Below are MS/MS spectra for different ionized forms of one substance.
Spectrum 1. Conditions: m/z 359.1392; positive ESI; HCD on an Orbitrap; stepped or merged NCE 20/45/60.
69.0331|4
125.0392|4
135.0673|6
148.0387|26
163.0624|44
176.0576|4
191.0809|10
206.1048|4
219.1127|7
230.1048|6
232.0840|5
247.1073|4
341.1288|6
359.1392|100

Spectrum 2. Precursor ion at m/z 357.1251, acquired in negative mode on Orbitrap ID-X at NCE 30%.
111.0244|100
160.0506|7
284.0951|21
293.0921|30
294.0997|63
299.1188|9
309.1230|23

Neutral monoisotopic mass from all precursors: 358.1319 from 359.1392 as [M+H]+; 358.1324 from 357.1251 as [M-H]-.
{"formula": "C19H19FN2O4", "fragments": "from the [M+H]+ precursor, 219.1127 C12H15N2O2+; 191.0809 C10H11N2O2+; 163.0624 C9H9NO2+; 148.0387 C8H6NO2+; 135.0673 C8H9NO+", "smiles": "COc1ccc(NC(=O)COc2ccccc2F)cc1N1CCCC1=O"}
